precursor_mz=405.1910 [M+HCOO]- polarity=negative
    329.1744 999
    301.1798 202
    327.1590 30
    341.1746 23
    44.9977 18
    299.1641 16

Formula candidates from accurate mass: C14H25FN6O4 (+1.8 ppm), C21H28O5 (-2.4 ppm), C10H30ClN8O2P (+2.8 ppm), C16H32Cl2F2N2 (+4.8 ppm); 25 CHNOPSFCl formulas within 5 ppm. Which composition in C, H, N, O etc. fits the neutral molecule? C21H28O5. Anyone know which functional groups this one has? ketone, alcohol, steroid-type tetracycle. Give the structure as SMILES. C1C(=O)C2C(CCC3=CC(=O)CCC32C)C2CCC(O)(C(=O)CO)C12C. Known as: cortisone. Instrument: Orbitrap ID-X. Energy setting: NCE 20.
